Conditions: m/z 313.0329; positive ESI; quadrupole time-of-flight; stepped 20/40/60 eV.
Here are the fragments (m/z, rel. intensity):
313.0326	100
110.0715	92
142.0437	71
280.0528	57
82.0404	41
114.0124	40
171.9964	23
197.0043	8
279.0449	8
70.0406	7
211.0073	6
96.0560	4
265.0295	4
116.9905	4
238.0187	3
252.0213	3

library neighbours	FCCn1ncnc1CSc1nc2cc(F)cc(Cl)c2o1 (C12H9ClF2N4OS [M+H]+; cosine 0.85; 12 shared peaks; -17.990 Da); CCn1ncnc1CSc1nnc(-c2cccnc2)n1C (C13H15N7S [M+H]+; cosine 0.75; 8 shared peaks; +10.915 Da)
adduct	[M+H]+
candidate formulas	C7H5ClF4N8 (-1.8 ppm), C12H10ClFN4OS (+2.7 ppm), C8F4N10 (+4.1 ppm), C7H4F4N6O4 (+8.4 ppm); 89 CHNOPSFCl formulas within 10 ppm
formula	C12H10ClFN4OS
fragments	142.0437 C5H8N3S+; 114.0124 C3H4N3S+; 110.0715 C5H8N3+; 96.0560 C4H6N3+; 82.0404 C3H4N3+; 70.0406 C2H4N3+
rdbe	9
smiles	CCn1ncnc1CSc1nc2cc(F)cc(Cl)c2o1
